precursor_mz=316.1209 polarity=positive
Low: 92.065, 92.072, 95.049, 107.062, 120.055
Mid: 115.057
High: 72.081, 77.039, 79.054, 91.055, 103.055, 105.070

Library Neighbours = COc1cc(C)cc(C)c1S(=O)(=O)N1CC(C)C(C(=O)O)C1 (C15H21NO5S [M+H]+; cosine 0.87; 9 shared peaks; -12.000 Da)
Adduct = [M+H]+
Formula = C14H21NO5S
Fragments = 105.070 C8H9+, 103.055 C8H7+, 91.055 C7H7+, 77.039 C6H5+, 72.081 C4H10N+
Diagnostic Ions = 77.039 = phenyl
Groups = carboxylic acid; methoxy; sulfonamide; benzene ring
Smiles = CCN(C(C)C(=O)O)S(=O)(=O)c1cc(C)c(OC)c(C)c1
Instrument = Bruker timsTOF Pro 2
Collision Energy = 60 eV
Ccs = 166.9
